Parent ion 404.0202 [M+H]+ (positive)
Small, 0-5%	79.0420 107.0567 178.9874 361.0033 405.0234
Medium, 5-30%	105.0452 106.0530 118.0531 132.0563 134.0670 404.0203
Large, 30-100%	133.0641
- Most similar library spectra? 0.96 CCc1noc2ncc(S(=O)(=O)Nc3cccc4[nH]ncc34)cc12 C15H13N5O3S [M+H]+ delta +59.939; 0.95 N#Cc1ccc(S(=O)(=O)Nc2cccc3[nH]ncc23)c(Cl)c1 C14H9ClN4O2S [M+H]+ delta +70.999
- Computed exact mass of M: 403.0118
- Formulas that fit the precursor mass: C10H11F2N3O10S (-1.0 ppm), C14H9ClF3N5O2S (+2.9 ppm), C12H5F4N7O3S (+4.6 ppm); 224 CHNOPSFCl formulas within 10 ppm
- State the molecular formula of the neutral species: C14H9ClF3N5O2S
- Identify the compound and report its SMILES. O=S(=O)(Nc1ccccc1-n1cnnn1)c1cc(C(F)(F)F)ccc1Cl
- Instrument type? Bruker timsTOF Pro 2
- CE: stepped 20/40/60 eV
- CCS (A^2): 181.6
